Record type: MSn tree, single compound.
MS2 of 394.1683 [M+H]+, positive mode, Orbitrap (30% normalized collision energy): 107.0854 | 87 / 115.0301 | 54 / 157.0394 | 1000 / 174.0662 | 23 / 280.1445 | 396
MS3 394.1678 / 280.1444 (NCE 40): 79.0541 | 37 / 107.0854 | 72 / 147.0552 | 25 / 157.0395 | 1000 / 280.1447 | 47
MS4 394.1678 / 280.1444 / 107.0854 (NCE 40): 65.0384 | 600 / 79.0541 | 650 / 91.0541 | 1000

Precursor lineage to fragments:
C21H21FN5O2+, minus C4H3FN2O gives C17H18N3O+, minus C9H7N3O gives C8H11+
Q: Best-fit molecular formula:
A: C21H20FN5O2
Q: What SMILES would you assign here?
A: O=C(c1ccc2nccnc2c1)N1CC2CCCC2(COc2ncc(F)cn2)C1
